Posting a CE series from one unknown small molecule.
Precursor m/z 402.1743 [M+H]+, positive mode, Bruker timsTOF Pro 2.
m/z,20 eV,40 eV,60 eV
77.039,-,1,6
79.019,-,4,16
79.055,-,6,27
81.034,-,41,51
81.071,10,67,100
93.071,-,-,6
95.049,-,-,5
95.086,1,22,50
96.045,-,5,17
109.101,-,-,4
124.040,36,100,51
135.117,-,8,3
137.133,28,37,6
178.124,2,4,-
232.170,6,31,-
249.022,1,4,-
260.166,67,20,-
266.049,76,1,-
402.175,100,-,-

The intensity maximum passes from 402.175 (C22H28NO4S+) at low energy to 81.071 (C6H9+) at high energy.
What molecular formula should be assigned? C22H27NO4S. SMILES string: CC1(C)C2CCC1(C)C(NC(=O)c1ccc(CS(=O)(=O)c3ccccc3)o1)C2. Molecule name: 5-[(benzenesulfonyl)methyl]-N-{1,7,7-trimethylbicyclo[2.2.1]heptan-2-yl}furan-2-carboxamide.
